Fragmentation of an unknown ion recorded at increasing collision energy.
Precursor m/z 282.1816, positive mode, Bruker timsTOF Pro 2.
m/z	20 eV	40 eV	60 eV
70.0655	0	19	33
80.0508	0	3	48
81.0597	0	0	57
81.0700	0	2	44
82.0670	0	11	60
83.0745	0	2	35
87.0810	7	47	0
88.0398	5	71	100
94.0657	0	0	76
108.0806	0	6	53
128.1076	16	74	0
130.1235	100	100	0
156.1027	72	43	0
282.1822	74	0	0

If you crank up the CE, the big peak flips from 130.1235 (C7H16NO+) to 88.0398 (C3H6NO2+).
{"adduct": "[M+H]+", "fragments": "156.1027 C8H14NO2+; 130.1235 C7H16NO+; 128.1076 C7H14NO+; 108.0806 C7H10N+; 94.0657 C6H8N+; 88.0398 C3H6NO2+; 87.0810 C5H11O+; 83.0745 C5H9N+", "formula": "C14H23N3O3", "smiles": "c1(NC(=O)N2CCOC(C)(CC)C2)c(CC)noc1C"}
